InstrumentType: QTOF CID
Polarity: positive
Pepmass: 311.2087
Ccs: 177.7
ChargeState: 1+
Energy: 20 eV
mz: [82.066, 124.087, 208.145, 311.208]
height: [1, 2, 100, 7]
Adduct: [M+H]+
Formula: C15H26N4O3
Fragments: 208.145 C11H18N3O+
Smiles: CCOC(=O)N(C)C1CCN(c2noc(C(C)(C)C)n2)CC1
